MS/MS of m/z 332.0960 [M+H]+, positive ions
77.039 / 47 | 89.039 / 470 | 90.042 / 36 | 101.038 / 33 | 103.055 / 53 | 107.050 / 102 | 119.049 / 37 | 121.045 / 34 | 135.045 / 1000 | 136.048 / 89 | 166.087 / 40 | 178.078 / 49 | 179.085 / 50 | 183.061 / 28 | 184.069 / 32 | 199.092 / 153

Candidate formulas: C16H15FN3O2P (+0.4 ppm), C17H17NO4S (+2.7 ppm), C8H16F3N7S2 (+8.0 ppm), C13H21Cl2F2NO2 (-9.1 ppm), C17H14FNO5 (+9.4 ppm); 68 CHNOPSFCl formulas within 10 ppm. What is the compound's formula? C17H17NO4S. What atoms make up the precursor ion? C17H18NO4S+. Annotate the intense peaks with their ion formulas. 135.045 C8H7O2+, 107.050 C7H7O+, 103.055 C8H7+, 89.039 C7H5+, 77.039 C6H5+. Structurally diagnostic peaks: 77.039 = phenyl. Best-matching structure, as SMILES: CN(C(=O)c1cccc(CO)c1)C1CS(=O)(=O)c2ccccc21. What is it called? N-(1,1-dioxo-2,3-dihydro-1lambda6-benzothiophen-3-yl)-3-(hydroxymethyl)-N-methylbenzamide. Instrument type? Bruker timsTOF Pro 2. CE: stepped 20/40/60 eV. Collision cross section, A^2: 174.7.
